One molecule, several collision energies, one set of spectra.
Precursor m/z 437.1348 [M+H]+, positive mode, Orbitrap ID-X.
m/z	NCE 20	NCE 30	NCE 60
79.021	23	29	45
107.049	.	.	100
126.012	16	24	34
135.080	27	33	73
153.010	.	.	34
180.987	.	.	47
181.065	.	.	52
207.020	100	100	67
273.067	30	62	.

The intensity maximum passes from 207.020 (C11H8ClO2+) at low energy to 107.049 (C7H7O+) at high energy.
Which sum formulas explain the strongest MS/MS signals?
273.067 C16H14ClO2+, 207.020 C11H8ClO2+, 181.065 C13H9O+, 135.080 C9H11O+, 107.049 C7H7O+
Chemical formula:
C22H25ClO7
Structure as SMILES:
CCOc1ccc(Cc2cc(C34OCC(CO)(O3)C(O)C(O)C4O)ccc2Cl)cc1
Which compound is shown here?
Ertugliflozin
